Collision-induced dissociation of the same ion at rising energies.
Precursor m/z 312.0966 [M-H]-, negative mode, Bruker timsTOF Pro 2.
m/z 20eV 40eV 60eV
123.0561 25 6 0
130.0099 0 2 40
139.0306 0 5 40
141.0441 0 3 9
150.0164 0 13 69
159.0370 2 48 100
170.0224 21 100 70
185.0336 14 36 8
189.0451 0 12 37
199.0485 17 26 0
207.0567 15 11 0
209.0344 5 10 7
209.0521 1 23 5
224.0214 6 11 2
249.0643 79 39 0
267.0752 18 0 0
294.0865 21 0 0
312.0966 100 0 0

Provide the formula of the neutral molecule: C14H14F3N3O2. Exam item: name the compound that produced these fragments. 1-[5-cyano-2-(trifluoromethyl)phenyl]-3-hydroxypiperidine-3-carboxamide. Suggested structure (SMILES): N#Cc1ccc(C(F)(F)F)c(N2CCCC(O)(C(N)=O)C2)c1.
